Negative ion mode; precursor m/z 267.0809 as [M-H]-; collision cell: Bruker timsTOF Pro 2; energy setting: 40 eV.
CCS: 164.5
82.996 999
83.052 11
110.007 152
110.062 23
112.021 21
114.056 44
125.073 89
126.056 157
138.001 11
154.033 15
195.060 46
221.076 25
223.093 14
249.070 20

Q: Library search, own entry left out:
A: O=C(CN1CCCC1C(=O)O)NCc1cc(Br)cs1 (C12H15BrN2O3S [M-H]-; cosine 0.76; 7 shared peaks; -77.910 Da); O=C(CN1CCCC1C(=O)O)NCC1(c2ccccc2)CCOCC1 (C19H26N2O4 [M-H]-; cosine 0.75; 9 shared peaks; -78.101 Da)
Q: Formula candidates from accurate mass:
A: C12H16N2O3S (0.0 ppm), C10H21O4PS (-6.1 ppm), C13H17O4P (+6.5 ppm), C10H15F3N2OS (+9.2 ppm); 29 CHNOPSFCl formulas within 10 ppm
Q: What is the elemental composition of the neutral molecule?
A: C12H16N2O3S
Q: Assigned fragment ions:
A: 195.060 C9H11N2OS-; 126.056 C6H8NO2-; 125.073 C6H9N2O-; 110.007 C5H4NS-; 82.996 C4H3S-
Q: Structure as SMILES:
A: c1csc(CNC(=O)CN2CCCC2C(=O)O)c1
